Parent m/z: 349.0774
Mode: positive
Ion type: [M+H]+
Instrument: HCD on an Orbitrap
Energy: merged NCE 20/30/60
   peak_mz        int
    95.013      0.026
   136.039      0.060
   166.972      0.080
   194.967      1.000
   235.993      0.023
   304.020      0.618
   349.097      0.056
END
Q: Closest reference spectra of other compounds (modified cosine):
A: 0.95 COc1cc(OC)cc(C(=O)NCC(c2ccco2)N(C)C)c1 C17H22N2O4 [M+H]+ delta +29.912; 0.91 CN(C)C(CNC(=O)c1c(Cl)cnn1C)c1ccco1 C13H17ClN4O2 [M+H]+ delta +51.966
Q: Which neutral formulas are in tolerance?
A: C17H17ClN2O2S (+0.6 ppm), C13H20Cl2F2O4 (-1.6 ppm), C12H12ClF3N6O (-3.4 ppm), C15H16N4O2S2 (-3.9 ppm), C26H8N2 (+4.0 ppm); 59 CHNOPSFCl formulas within 5 ppm
Q: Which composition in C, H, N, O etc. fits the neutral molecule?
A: C17H17ClN2O2S
Q: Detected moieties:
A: amide, tertiary amine, benzene ring, furan, thiophene, aryl chloride
Q: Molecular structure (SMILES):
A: CN(C)C(CNC(=O)c1sc2ccccc2c1Cl)c1ccco1
